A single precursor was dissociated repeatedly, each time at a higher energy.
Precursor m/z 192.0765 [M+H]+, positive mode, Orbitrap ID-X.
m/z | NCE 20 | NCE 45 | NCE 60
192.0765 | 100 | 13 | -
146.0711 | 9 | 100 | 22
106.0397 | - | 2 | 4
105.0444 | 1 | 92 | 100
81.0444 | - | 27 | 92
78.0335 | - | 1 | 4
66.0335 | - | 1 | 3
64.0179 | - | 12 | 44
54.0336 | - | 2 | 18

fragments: 146.0711 C8H8N3+
formula: C9H9N3O2
smiles: Cc1cc(C(=O)O)n2nc(C)cc2n1
